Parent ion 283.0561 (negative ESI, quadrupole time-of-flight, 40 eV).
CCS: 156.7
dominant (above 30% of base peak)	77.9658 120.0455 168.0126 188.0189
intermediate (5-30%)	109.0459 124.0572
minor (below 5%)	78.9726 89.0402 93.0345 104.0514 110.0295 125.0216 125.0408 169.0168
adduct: [M-H]-
formula: C12H13FN2O3S
fragments: 188.0189 C7H7FNO2S-; 168.0126 C7H6NO2S-; 109.0459 C7H6F-; 89.0402 C7H5-; 77.9658 NO2S-
smiles: Cc1cccc(F)c1S(=O)(=O)NCCc1cnoc1
